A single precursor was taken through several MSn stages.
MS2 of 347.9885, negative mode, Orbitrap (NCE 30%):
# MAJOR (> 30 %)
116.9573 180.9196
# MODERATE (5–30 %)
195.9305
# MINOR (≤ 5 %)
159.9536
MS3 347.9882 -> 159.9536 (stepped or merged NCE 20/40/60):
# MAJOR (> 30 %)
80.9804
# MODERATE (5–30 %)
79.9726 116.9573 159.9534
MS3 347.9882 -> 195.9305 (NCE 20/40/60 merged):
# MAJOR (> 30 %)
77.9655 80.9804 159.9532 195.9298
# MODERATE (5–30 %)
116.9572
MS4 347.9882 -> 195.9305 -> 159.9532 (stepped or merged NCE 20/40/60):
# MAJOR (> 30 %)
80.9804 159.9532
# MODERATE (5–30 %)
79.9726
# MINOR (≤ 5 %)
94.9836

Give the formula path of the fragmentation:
C11H11ClN3O4S2- -(C7H9ClN2O2)-> C4H2NO2S2-
C11H11ClN3O4S2- -(C7H8N2O2)-> C4H3ClNO2S2- -(ClH)-> C4H2NO2S2-
Adduct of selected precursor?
[M-H]-
Which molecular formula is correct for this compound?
C11H12ClN3O4S2
Assigned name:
2-(5-chlorothiophene-2-sulfonamido)-2-(1,5-dimethyl-1H-pyrazol-4-yl)acetic acid
What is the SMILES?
Cc1c(C(NS(=O)(=O)c2ccc(Cl)s2)C(=O)O)cnn1C
